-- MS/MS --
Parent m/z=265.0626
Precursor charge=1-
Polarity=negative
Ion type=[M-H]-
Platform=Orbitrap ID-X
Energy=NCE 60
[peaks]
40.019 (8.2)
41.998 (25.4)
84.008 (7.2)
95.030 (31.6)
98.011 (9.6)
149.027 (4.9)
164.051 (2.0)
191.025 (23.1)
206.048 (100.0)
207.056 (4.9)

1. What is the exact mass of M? 266.0703
2. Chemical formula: C12H11FN2O4
3. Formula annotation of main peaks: 41.998 CNO-, 40.019 C2H2N-
4. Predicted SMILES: CC1(c2ccc(F)cc2)NC(=O)N(CC(=O)O)C1=O
